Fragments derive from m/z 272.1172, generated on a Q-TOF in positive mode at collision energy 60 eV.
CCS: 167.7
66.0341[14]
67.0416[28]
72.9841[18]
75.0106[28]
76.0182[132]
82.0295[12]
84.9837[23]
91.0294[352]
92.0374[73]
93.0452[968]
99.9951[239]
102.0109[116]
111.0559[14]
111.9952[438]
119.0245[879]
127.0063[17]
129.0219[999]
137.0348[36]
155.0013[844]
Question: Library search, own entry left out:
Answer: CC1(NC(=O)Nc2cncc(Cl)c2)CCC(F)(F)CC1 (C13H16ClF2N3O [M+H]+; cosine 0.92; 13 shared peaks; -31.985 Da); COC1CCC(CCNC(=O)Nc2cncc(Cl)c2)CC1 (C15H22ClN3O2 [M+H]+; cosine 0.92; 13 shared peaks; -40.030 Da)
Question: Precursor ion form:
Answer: [M+H]+
Question: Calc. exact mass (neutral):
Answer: 271.1088
Question: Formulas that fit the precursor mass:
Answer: C8H11F2N9 (-2.3 ppm), C12H18ClN3O2 (+4.3 ppm), C7H18FN5O3S (-5.6 ppm); 21 CHNOPSFCl formulas within 10 ppm
Question: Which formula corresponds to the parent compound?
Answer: C12H18ClN3O2
Question: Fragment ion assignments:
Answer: 129.0219 C5H6ClN2+, 119.0245 C6H3N2O+, 93.0452 C5H5N2+
Question: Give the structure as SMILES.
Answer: CC(C)(C)C(CO)NC(=O)Nc1cncc(Cl)c1
